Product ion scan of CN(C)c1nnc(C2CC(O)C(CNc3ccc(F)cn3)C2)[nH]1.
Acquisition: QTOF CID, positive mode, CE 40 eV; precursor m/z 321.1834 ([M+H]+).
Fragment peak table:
94.066=4%
96.025=6% [C5H3FN+]
121.077=6% [C7H9N2+]
125.052=38% [C6H6FN2+]
125.083=7% [C5H9N4+]
161.082=5% [C8H9N4+]
163.099=42%
175.099=17%
176.106=24% [C11H14NO+]
179.129=14% [C9H15N4+]
189.115=4%
191.130=100% [C10H15N4+]
Collision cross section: 178.2
